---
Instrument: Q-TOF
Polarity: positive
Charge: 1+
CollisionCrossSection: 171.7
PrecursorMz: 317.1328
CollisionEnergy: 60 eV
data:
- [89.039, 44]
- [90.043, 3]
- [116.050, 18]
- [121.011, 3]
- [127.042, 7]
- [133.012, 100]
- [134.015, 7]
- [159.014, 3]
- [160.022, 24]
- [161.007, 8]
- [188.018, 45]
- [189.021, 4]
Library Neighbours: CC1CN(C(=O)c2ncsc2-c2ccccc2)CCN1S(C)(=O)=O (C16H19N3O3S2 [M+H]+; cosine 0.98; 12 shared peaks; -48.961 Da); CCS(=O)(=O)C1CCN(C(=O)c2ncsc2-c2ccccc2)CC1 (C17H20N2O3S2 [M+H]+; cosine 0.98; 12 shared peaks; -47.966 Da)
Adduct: [M+H]+
Neutral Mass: 316.1245
Candidate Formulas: C17H20N2O2S (+3.1 ppm), C12H26FO4PS (-5.8 ppm), C11H23Cl2FN4O (+7.0 ppm), C12H18F2N6S (-8.4 ppm), C14H16N6O3 (-9.1 ppm); 52 CHNOPSFCl formulas within 10 ppm
Formula: C17H20N2O2S
Fragments: 188.018 C10H6NOS+, 160.022 C9H6NS+
Smiles: COCCC1(C)CN(C(=O)c2ncsc2-c2ccccc2)C1
